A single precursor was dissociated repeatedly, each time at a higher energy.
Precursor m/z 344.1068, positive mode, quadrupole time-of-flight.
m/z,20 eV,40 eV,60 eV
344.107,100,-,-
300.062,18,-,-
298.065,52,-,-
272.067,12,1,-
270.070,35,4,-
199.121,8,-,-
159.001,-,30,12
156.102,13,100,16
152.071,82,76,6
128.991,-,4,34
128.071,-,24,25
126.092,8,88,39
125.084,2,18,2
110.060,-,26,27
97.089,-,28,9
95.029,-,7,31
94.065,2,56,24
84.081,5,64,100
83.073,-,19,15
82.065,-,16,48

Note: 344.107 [C16H20ClFNO4+] is the top peak at low CE, replaced by 84.081 [C5H10N+] once the energy is high.
adduct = [M+H]+
fragments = 298.065 C14H14ClFNO3+, 270.070 C13H14ClFNO2+, 159.001 C7H5ClFO+, 156.102 C8H14NO2+, 128.991 C6H3ClF+, 128.071 C6H10NO2+, 126.092 C7H12NO+, 125.084 C7H11NO+
formula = C16H19ClFNO4
smiles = c1(F)ccc(OCC(=O)N2CCCC(C(=O)OCC)C2)c(Cl)c1
name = ethyl 1-[2-(2-chloro-4-fluorophenoxy)acetyl]piperidine-3-carboxylate
